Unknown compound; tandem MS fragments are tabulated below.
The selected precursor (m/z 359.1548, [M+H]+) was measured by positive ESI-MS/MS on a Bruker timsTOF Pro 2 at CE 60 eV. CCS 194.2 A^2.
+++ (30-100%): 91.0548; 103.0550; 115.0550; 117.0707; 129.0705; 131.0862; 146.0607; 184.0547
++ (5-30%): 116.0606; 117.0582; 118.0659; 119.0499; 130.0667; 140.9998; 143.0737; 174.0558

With [M+H]+ as the ion type, we get M = 359.1548 - 1.0073 = 358.1475.
For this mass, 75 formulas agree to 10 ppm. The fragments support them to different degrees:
C15H23FN4O3S +0.1 ppm, 96%
C11H22N10S2 +1.4 ppm, 92%
C18H22N4O2S +3.3 ppm, 96%
C17H24ClFN2O3 +4.4 ppm, 94%
C16H24FN2O4P +4.9 ppm, 96%
Tied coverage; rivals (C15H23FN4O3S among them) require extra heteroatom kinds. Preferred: C18H22N4O2S, +3.3 ppm, RDBE 10.
Observed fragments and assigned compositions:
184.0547 C7H10N3OS+, loss of C11H13NO
146.0607 C9H8NO+, loss of C9H15N3OS
131.0862 C10H11+, loss of C8H12N4O2S
129.0705 C10H9+, loss of C8H14N4O2S
117.0707 C9H9+, loss of C9H14N4O2S
103.0550 C8H7+, loss of C10H16N4O2S
91.0548 C7H7+, loss of C11H16N4O2S; benzyl/tropylium
Structural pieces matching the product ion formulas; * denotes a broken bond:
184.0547 *C(=O)Nc1nnc(CCCC)s1
91.0548 *Cc1ccccc1*
Note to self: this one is CCCCc1nnc(NC(=O)N2CCC3(C2)OCc2ccccc23)s1, C18H22N4O2S.
